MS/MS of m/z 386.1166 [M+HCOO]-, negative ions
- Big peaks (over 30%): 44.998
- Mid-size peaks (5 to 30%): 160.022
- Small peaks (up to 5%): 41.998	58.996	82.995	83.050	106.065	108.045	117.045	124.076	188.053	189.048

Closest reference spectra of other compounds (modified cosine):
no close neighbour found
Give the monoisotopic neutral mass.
341.1198
Q: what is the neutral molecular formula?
C18H19N3O2S
Resolved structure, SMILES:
Cc1noc(C)c1CCC(=O)NCc1cccnc1-c1cccs1
Which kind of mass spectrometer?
Orbitrap ID-X
Collision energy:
60% (normalized)
